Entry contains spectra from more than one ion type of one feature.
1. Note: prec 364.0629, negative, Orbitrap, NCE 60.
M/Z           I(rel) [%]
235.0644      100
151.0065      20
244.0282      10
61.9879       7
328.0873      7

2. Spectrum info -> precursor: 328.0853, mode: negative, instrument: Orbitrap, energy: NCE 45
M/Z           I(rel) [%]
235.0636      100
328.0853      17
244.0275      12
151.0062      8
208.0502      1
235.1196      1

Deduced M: 329.0935 from 364.0629 as [M+Cl]-, 329.0926 from 328.0853 as [M-H]-.
Q: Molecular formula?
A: C17H16ClN3O2
Q: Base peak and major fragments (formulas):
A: from the [M+Cl]- precursor, 328.0873 C17H15ClN3O2-; 244.0282 C12H7ClN3O-
Q: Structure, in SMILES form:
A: CCCCC(=O)Nc1ccc(-c2nc3ncccc3o2)c(Cl)c1
